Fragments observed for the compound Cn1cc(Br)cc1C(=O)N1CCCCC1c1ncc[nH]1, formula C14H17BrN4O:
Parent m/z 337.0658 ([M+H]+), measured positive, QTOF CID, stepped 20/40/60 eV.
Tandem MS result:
dominant (> 30 %): m/z 185.9551 [C6H5BrNO+], 337.0661 [C14H18BrN4O+]
intermediate (5–30 %): m/z 79.0420 [C5H5N+], 84.0811 [C5H10N+], 130.9493, 135.0917 [C8H11N2+], 157.9602 [C5H5BrN+], 178.0975 [C9H12N3O+]
Ion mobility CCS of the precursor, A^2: 171.7
